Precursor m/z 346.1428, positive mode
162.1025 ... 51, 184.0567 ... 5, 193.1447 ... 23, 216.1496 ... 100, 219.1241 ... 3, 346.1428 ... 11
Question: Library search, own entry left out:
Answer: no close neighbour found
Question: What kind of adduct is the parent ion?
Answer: [M+H]+
Question: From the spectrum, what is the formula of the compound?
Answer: C17H20ClN5O
Question: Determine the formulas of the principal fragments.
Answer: 216.1496 C13H18N3+; 162.1025 C9H12N3+
Question: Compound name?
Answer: 4-{4-[(5-chloropyrimidin-2-yl)oxy]piperidin-1-yl}-5,6,7,8-tetrahydroquinazoline
Question: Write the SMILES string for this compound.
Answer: Clc1cnc(OC2CCN(c3ncnc4c3CCCC4)CC2)nc1
Question: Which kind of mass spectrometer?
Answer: Orbitrap ID-X
Question: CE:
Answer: NCE 30
